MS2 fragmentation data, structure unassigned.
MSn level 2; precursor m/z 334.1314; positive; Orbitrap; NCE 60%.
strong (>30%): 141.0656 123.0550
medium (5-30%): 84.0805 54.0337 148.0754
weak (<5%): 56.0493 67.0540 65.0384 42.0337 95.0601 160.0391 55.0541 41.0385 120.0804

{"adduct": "[M+H]+", "formula": "C17H20ClN3O2", "groups": "amide; benzene ring; piperidine; pyrazole; aryl chloride", "smiles": "Cc1[nH]nc(C(=O)N2CCC(Oc3ccccc3Cl)CC2)c1C"}
